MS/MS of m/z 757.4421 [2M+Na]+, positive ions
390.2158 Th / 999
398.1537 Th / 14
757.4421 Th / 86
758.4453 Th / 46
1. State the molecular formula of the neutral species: C22H29N3O2
2. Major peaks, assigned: 390.2158 C22H29N3NaO2+
3. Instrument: Bruker timsTOF Pro 2
4. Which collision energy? 20 eV
5. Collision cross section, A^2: 272.3
